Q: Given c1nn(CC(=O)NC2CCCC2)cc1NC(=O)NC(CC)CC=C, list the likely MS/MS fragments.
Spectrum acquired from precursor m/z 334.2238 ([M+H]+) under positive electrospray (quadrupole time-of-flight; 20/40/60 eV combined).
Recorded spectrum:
mass;I
96.056;26
100.113;11
122.035;65
139.062;13
149.046;11
167.057;38
184.084;14
235.120;48
252.146;37
266.162;11
292.178;32
334.225;100
